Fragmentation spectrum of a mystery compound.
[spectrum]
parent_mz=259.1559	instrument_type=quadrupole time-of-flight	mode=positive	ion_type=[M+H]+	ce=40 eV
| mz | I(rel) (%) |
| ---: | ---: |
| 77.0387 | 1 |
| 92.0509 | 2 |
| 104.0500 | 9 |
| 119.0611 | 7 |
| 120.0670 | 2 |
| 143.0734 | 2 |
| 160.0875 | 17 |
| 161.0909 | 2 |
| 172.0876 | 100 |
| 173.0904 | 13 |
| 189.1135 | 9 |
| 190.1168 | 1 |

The [M+H]+ assignment implies a neutral mass of 259.1559 - 1.0073 = 258.1486 Da.
10 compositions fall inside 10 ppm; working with C14H18N4O (+2.2 ppm; RDBE 8).
Peak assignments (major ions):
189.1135 C10H13N4+, loss of C4H6O
172.0876 C10H10N3+, loss of C4H9NO
160.0875 C9H10N3+, loss of C5H9NO
Substructures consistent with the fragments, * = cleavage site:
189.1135 *NCCc1nc(-c2ccccc2)n[nH]1
172.0876 *CCc1nc(-c2ccccc2)n[nH]1
160.0875 *Cc1nc(-c2ccccc2)n[nH]1
The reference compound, CCCC(=O)NCCc1nc(-c2ccccc2)n[nH]1, has the formula C14H18N4O.
